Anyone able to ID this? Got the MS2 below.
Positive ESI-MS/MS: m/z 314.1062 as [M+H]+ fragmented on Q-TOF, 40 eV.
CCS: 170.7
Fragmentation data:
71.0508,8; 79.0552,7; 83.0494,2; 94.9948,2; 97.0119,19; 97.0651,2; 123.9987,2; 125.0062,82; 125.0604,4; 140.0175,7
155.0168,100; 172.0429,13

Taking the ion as [M+H]+, the neutral mass is 314.1062 - 1.0073 = 313.0989 Da.
Accurate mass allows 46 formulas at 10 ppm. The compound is C14H19NO5S (+1.7 ppm, 6 rings plus double bonds).
Annotated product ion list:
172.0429 C7H10NO2S+, loss of C7H10O3
155.0168 C7H7O2S+, loss of C7H13NO3
140.0175 C6H6NOS+, loss of C8H14O4
125.0604 C7H9O2+, loss of C7H11NO3S
125.0062 C6H5OS+, loss of C8H15NO4
79.0552 C6H7+, loss of C8H13NO5S
71.0508 C4H7O+, loss of C10H13NO4S
Annotated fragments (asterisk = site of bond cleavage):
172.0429 *NC(=O)c1cc(COC)cs1
155.0168 *C(=O)c1cc(COC)cs1
140.0175 *Cc1csc(C(=O)N*)c1
125.0604 *C(=O)CC1(*)CCOCC1
The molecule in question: 2-{4-[4-(methoxymethyl)thiophene-2-amido]oxan-4-yl}acetic acid (C14H19NO5S), SMILES C(C(=O)O)C1(NC(=O)c2cc(COC)cs2)CCOCC1.
